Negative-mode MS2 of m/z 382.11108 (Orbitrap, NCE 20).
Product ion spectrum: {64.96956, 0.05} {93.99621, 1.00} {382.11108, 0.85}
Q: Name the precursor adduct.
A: [M-H]-
Q: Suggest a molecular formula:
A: C16H22ClN5O2S
Q: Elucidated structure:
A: CNS(=O)(=O)C1CCN(Cc2nnc(-c3ccc(Cl)cc3)n2C)CC1
